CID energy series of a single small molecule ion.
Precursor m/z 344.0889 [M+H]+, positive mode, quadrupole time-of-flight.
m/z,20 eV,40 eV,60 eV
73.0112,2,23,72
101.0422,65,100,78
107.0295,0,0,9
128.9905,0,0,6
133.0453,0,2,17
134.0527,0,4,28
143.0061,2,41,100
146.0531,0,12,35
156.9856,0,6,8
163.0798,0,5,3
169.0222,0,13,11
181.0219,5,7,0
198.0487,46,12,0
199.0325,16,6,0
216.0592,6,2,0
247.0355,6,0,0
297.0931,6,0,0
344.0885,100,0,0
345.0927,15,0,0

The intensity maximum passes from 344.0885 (C16H20ClFNO2S+) at low energy to 143.0061 (C7H5ClF+) at high energy.
{"fragments": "199.0325 C10H9ClFO+; 198.0487 C10H10ClFN+; 169.0222 C9H7ClF+; 146.0531 C10H7F+; 143.0061 C7H5ClF+; 134.0527 C9H7F+; 133.0453 C9H6F+; 101.0422 C5H9S+", "formula": "C16H19ClFNO2S", "smiles": "CSC1(C(=O)NC2CCOC2c2ccc(Cl)c(F)c2)CCC1"}
